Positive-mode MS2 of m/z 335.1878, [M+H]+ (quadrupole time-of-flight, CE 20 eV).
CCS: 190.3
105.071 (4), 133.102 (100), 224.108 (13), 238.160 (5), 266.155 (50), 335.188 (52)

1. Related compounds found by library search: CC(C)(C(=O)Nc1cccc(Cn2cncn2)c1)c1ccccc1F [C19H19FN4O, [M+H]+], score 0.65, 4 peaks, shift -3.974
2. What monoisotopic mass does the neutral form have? 334.1794
3. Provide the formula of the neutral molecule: C20H22N4O
4. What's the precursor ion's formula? C20H23N4O+
5. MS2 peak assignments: 266.155 C18H20NO+; 238.160 C17H20N+; 133.102 C10H13+
6. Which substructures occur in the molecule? amide; benzene ring
7. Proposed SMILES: Cc1ccc(C(C)(C)C(=O)Nc2cccc(Cn3cncn3)c2)cc1
